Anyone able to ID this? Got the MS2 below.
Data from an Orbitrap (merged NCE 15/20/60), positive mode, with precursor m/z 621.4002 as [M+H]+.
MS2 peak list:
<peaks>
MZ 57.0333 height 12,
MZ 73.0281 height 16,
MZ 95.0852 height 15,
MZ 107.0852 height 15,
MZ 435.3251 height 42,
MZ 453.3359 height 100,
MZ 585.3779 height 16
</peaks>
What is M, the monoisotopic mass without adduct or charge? 620.3924. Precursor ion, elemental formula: C35H57O9+. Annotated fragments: 585.3779 C35H53O7+, 453.3359 C30H45O3+, 435.3251 C30H43O2+. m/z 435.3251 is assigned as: C30H43O2+. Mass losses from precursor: H4O2 (two waters) to 585.3779. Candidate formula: C35H56O9. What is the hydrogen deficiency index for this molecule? 8. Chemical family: Steroidal glycosides. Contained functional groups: alcohol; glycoside; steroid-type tetracycle. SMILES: CC1CC2OC3(OC2C(C)(C)O)C1C1(C)CCC24CC25CCC(OC2OCC(O)C(O)C2O)C(C)(C)C5CCC4C1(C)C3O. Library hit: Cimigenol 3-O-beta-D-xylopyranoside.
